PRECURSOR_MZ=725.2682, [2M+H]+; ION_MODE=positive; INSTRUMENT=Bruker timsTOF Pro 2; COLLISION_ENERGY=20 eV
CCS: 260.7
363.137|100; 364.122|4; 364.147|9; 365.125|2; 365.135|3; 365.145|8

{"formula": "C18H22N2O4S", "fragments": "363.137 C18H23N2O4S+"}
